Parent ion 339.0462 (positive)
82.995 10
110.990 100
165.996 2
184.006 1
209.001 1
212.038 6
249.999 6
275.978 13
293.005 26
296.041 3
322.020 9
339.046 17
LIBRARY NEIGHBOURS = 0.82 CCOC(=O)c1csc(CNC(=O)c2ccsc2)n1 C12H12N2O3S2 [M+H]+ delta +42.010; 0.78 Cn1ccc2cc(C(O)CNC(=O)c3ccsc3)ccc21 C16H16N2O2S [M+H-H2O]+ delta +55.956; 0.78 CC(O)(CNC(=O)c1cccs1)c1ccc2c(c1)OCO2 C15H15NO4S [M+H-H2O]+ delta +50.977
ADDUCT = [M+H]+
FORMULA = C14H14N2O4S2
FRAGMENTS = 322.020 C14H12NO4S2+, 293.005 C12H9N2O3S2+, 275.978 C12H6NO3S2+, 249.999 C11H8NO2S2+, 212.038 C9H10NO3S+, 110.990 C5H3OS+, 82.995 C4H3S+
GROUPS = ester, amide, thiophene
NAME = ethyl 5-(aminocarbonyl)-4-methyl-2-[(2-thienylcarbonyl)amino]-3-thiophenecarboxylate
SMILES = CCOC(=O)c1c(NC(=O)c2cccs2)sc(C(N)=O)c1C
INSTRUMENT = Orbitrap ID-X, MSn scans merged into one pseudo-MS2
COLLISION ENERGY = merged NCE 20/30/40/60
